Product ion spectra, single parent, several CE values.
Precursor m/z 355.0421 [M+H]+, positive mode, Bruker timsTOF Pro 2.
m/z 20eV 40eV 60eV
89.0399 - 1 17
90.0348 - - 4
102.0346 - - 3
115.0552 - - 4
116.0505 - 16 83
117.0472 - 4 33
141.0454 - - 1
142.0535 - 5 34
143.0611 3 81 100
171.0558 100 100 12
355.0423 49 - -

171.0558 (C10H7N2O+) is most intense at low collision energy but is overtaken by 143.0611 (C9H7N2+) at high collision energy.
{"fragments": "171.0558 C10H7N2O+, 143.0611 C9H7N2+, 89.0399 C7H5+", "formula": "C17H11ClN4OS", "smiles": "O=C(Nc1nc2ccc(Cl)cc2s1)c1cccc(-n2cccn2)c1"}
